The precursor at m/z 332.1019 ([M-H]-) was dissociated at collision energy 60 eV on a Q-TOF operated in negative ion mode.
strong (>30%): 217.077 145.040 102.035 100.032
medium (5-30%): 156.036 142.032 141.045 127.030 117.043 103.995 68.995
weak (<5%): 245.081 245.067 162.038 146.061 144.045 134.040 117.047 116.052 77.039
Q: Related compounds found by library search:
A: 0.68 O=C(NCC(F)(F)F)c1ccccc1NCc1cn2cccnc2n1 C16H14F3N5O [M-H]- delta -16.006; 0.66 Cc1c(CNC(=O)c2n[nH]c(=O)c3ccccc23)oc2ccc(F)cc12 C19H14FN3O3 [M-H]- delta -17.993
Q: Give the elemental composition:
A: C17H14F3N3O
Q: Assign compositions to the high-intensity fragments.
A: 217.077 C15H9N2-; 145.040 C8H5N2O-; 141.045 C9H5N2-; 127.030 C8H3N2-; 103.995 C3F2NO-; 102.035 C7H4N-; 77.039 C6H5-; 68.995 CF3-
Q: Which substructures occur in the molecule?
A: amide; aniline nitrogen; nitrile; benzene ring; trifluoromethyl
Q: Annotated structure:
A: N#Cc1ccccc1CNc1ccccc1C(=O)NCC(F)(F)F
